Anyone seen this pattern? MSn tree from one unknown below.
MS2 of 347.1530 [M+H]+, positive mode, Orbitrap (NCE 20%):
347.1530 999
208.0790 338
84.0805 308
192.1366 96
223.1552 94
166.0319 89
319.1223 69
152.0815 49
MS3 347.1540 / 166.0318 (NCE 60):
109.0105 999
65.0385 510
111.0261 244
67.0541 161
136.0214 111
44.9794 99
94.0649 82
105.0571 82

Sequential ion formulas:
C17H23N4O2S+, minus C9H15N3O gives C8H8NOS+
Formula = C17H22N4O2S
Name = 1-{4-[(3-ETHOXYPYRAZIN-2-YL)AMINO]PIPERIDIN-1-YL}-2-(THIOPHEN-2-YL)ETHAN-1-ONE
Smiles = CCOc1nccnc1NC1CCN(C(=O)Cc2cccs2)CC1
